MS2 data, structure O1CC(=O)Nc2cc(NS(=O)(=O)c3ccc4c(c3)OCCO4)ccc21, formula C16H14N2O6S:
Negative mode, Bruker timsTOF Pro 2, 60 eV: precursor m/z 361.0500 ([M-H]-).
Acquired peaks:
<m_z>95.0137 121.0410 135.0453 144.0460 145.0290 146.0255 172.0399 183.0327 199.0069 199.0385 199.0506 200.0354</m_z>
<int>49.4 26.8 54.2 100.0 31.7 28.5 72.0 21.6 28.6 16.5 20.6 60.4</int>
Ion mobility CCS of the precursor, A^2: 183.6
